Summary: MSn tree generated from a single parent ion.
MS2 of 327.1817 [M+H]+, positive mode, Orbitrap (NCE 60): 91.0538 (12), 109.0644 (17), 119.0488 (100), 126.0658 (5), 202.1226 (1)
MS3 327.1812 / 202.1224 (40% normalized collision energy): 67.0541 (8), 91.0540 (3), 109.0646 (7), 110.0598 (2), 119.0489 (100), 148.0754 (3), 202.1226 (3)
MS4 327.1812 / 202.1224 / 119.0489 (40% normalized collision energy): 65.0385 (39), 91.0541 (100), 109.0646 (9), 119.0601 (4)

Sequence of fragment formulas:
C18H23N4O2+, minus C5H7N3O gives C13H16NO+, minus C5H9N gives C8H7O+
formula	C18H22N4O2
smiles	COc1cc(NC2CCN(C(=O)c3cccc(C)c3)CC2)ncn1
